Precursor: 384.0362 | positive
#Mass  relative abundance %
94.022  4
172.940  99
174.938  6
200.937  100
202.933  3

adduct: [M+H]+
neutral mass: 383.0281
formula: C15H15BrFN3O3
smiles: n1nc(C2CC(O)CN2C(=O)c2cc(F)cc(Br)c2)oc1CC
instrument: Bruker timsTOF Pro 2
collision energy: 60 eV
ccs: 180.2
